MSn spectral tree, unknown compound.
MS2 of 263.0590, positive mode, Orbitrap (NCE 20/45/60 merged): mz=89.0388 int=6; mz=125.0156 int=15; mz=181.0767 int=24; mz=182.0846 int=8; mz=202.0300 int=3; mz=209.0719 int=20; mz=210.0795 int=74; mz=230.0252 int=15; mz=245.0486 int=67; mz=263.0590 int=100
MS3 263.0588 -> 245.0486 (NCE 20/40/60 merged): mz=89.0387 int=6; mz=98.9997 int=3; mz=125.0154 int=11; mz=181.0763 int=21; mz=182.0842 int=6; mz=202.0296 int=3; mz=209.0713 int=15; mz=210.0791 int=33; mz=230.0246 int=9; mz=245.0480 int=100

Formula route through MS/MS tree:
C13H12ClN2O2+ -(H2O)-> C13H10ClN2O+
adduct	[M+H]+
formula	C13H11ClN2O2
class	Organoheterocyclic compounds > Pyridines and derivatives > Pyridinecarboxylic acids and derivatives
smiles	c1(C(=O)O)cccnc1Nc1cccc(Cl)c1C
name	Clonixin
